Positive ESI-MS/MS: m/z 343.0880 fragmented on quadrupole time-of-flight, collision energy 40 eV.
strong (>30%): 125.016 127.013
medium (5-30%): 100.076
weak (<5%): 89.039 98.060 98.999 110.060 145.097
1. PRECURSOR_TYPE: [M+H]+
2. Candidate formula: C15H19ClN2O3S
3. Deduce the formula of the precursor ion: C15H20ClN2O3S+
4. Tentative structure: NC(=O)C1(O)CCN(C(=O)CSCc2ccc(Cl)cc2)CC1
